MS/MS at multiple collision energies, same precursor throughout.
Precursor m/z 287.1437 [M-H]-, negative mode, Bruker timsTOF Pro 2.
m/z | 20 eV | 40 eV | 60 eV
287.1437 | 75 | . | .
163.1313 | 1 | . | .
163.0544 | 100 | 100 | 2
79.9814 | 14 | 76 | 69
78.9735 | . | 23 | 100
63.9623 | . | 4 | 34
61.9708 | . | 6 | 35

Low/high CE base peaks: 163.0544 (C5H11N2O2S-) / 78.9735 (HNO2S-).
FRAGMENTS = 163.0544 C5H11N2O2S-; 79.9814 H2NO2S-; 78.9735 HNO2S-; 63.9623 O2S-; 61.9708 NOS-
FORMULA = C13H24N2O3S
SMILES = CC(C)(CC(=O)N1CCCC(S(N)(=O)=O)C1)C1CC1
